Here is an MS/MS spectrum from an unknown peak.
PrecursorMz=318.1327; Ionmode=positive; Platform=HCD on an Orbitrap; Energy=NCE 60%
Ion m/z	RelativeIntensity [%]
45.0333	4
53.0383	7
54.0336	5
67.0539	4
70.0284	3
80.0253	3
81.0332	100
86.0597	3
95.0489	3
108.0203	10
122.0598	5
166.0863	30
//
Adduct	[M+H]+
Formula	C17H19NO5
Name	4-{5-[(2-methoxyphenoxy)methyl]-2-furoyl}morpholine
Smiles	O(Cc1ccc(C(=O)N2CCOCC2)o1)c1ccccc1OC
